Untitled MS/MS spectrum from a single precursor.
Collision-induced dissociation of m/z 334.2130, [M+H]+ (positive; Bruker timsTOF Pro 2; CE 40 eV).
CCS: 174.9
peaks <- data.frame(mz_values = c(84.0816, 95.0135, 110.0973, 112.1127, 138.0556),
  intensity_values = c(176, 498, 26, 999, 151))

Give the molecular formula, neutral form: C18H27N3O3. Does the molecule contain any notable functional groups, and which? amide, tertiary amine, piperidine, furan. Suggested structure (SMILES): CCN1CCC(N(C(=O)C(C)NC(=O)c2ccoc2)C2CC2)CC1.
